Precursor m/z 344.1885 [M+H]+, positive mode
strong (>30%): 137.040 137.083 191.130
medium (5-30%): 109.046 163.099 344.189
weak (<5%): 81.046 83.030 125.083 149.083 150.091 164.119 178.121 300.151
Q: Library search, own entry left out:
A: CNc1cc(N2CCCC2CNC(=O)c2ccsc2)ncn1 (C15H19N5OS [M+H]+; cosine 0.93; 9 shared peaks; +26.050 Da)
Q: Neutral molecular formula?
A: C18H22FN5O
Q: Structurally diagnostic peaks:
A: 109.046 = fluorobenzyl
Q: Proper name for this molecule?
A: 5-fluoro-2-methyl-N-({1-[6-(methylamino)pyrimidin-4-yl]pyrrolidin-2-yl}methyl)benzamide
Q: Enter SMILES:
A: CNc1cc(N2CCCC2CNC(=O)c2cc(F)ccc2C)ncn1
Q: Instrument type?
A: Bruker timsTOF Pro 2
Q: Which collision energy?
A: 40 eV
Q: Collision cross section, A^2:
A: 184.7
